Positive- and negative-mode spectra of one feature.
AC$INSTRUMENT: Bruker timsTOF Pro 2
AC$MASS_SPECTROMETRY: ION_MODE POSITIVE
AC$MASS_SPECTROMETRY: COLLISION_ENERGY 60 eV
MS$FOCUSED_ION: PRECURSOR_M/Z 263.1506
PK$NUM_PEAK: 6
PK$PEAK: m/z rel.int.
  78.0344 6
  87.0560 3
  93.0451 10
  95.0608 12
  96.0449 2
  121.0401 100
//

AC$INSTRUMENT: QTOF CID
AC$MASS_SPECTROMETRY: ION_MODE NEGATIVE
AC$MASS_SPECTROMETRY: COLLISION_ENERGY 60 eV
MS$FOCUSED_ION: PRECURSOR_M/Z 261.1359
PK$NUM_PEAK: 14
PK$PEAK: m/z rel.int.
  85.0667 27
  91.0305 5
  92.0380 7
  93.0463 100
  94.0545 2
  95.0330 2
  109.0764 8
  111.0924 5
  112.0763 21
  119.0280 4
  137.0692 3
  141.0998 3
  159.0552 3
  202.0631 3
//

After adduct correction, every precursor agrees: 262.1433 from 263.1506 as [M+H]+, 262.1432 from 261.1359 as [M-H]-.
Formula: C13H18N4O2
Fragments: from the [M-H]- precursor, 112.0763 C6H10NO-; 109.0764 C6H9N2-; 93.0463 C5H5N2-; 92.0380 C5H4N2-; 85.0667 C5H9O-
Smiles: O=C1NCCN(C(=O)Nc2ccncc2)C1C(C)C
